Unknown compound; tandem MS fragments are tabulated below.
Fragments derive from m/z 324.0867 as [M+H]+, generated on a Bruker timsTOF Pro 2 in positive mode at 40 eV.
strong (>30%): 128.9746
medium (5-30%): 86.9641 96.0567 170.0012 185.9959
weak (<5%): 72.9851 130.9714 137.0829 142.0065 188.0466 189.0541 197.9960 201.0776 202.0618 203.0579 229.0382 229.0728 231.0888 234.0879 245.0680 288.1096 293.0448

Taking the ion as [M+H]+, the neutral mass is 324.0867 - 1.0073 = 323.0794 Da.
formula_candidates=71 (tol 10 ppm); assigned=C13H14ClN5O3; error=+2.8 ppm; rdbe=9
My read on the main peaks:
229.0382 C9H10ClN2O3+, loss of C4H5N3
197.9960 C8H5ClNO3+, loss of C5H10N4
185.9959 C7H5ClNO3+, loss of C6H10N4
170.0012 C7H5ClNO2+, loss of C6H10N4O
142.0065 C6H5ClNO+, loss of C7H10N4O2
128.9746 C5H2ClO2+, loss of C8H13N5O
96.0567 C4H6N3+, loss of C9H9ClN2O3
Possible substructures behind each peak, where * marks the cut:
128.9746 *C(=O)c1ccoc1Cl
The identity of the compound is CNC(=O)C1Cn2c(C)nnc2CN1C(=O)c1ccoc1Cl, formula C13H14ClN5O3.
